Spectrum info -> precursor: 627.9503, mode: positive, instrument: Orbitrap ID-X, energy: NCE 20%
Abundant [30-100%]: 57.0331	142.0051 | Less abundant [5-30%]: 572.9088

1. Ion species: [M+H]+
2. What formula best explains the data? C24H17BrCl2FN3O5S
3. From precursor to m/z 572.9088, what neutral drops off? C3H5N
4. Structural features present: amide; nitrile; sulfonamide; benzene ring; aryl fluoride; aryl chloride; aryl bromide
5. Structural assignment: CCC(=O)NS(=O)(=O)c1ccc(NC(=O)Cc2ccc(Br)c(Oc3cc(Cl)cc(C#N)c3)c2F)c(Cl)c1
6. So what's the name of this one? Elsulfavirine
